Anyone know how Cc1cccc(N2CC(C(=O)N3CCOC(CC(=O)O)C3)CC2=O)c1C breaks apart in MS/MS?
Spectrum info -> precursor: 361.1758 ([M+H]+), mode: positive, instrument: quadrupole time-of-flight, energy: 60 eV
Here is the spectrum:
77.0395 -- 5 | 79.0550 -- 9 | 86.0607 -- 3 | 91.0553 -- 9 | 103.0548 -- 8 | 105.0706 -- 29 | 107.0857 -- 8 | 119.0738 -- 5 | 134.0972 -- 100
CCS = 186.0
